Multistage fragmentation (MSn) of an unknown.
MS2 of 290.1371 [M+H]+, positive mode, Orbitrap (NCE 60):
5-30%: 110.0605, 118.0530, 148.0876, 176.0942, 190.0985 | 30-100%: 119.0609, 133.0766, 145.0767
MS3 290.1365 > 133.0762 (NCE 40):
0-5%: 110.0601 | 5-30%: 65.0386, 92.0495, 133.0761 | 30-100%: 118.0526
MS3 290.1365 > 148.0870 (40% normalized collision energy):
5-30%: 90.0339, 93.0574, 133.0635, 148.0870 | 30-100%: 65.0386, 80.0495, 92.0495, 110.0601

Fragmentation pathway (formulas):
C12H16N7O2+ -(C4H7N5O2)-> C8H9N2+
- Which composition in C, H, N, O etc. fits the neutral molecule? C12H15N7O2
- Compound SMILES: Cn1nnnc1-c1cccc(NC(=O)CNC(=O)CN)c1
